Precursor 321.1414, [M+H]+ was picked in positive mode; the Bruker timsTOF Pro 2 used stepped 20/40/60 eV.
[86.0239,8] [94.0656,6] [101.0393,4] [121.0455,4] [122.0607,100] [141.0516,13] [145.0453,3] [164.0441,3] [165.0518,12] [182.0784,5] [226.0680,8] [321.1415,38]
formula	C17H18F2N2O2
fragments	165.0518 C10H7F2+; 141.0516 C8H7F2+; 86.0239 C3H4NO2+
smiles	c1(F)ccc(F)c(C2CC(O)CN2C(=O)c2ccc(C)n2C)c1
